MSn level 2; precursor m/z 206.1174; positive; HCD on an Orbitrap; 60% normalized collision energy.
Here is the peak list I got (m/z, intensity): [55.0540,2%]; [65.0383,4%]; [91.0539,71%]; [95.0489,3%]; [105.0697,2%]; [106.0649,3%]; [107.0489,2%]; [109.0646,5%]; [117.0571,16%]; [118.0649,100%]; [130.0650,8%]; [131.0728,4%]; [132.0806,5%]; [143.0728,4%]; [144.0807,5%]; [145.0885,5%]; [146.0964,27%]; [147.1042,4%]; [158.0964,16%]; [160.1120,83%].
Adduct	[M+H]+
Neutral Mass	205.1103
Fragments	160.1120 C11H14N+, 158.0964 C11H12N+, 146.0964 C10H12N+, 118.0649 C8H8N+, 91.0539 C7H7+
Neutral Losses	CH2O2 (formic acid (or H2O + CO)) to 160.1120; C2H4O2 (acetic acid) to 146.0964
Formula	C12H15NO2
Rdbe	6
Smiles	O=C(O)Cc1ccccc1N1CCCC1
